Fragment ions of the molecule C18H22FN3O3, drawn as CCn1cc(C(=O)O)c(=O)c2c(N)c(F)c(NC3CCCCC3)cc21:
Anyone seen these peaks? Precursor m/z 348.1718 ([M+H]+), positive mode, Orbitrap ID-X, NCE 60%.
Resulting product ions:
# m/z (Th),intensity,ion
152.0617,32,
165.0822,30,
192.0930,21,C10H11FN3+
219.0438,61,
220.0516,100,C10H7FN3O2+
237.0543,55,
238.0621,59,C10H9FN3O3+
248.0828,42,C12H11FN3O2+
258.0671,54,C13H9FN3O2+
302.1297,29,C16H17FN3O2+
330.1607,90,C18H21FN3O2+
348.1711,69,C18H23FN3O3+
